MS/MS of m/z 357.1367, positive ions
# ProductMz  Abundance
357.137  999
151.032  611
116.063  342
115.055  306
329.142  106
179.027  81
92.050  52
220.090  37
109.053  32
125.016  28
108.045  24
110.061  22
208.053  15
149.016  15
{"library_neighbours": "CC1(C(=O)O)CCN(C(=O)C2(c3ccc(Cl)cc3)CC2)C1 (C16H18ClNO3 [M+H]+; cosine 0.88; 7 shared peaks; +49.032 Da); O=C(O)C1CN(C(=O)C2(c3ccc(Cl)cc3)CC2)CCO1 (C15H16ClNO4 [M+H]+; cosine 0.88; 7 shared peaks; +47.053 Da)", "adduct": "[M+H]+", "formula": "C20H21ClN2O2", "fragments": "329.142 C19H22ClN2O+, 179.027 C10H8ClO+, 151.032 C9H8Cl+, 116.063 C9H8+, 115.055 C9H7+", "smiles": "C1CC(OCc2ccncc2)CN1C(=O)C1(c2ccc(Cl)cc2)CC1", "instrument": "Bruker timsTOF Pro 2", "collision_energy": "stepped 20/40/60 eV", "ccs": "177.8"}
